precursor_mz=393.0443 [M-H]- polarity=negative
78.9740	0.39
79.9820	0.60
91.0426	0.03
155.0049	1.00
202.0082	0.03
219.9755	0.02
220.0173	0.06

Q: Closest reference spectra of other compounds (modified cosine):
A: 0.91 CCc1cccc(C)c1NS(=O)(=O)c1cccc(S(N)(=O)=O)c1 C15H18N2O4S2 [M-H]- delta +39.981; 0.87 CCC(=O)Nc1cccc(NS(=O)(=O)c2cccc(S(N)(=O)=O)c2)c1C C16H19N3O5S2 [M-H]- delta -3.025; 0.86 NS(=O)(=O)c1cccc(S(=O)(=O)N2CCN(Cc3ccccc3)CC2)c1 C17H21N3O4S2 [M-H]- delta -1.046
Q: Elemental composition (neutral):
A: C14H14N6O4S2
Q: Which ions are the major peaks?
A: 79.9820 H2NO2S-; 78.9740 HNO2S-
Q: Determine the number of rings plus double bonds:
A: 11
Q: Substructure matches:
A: sulfonamide; benzene ring; pyrazole
Q: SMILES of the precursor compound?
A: S(=O)(=O)(Nc1ccnn1-c1ccc(C)nn1)c1cccc(S(N)(=O)=O)c1
Q: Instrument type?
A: Bruker timsTOF Pro 2
Q: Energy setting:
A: 60 eV
Q: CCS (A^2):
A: 174.2
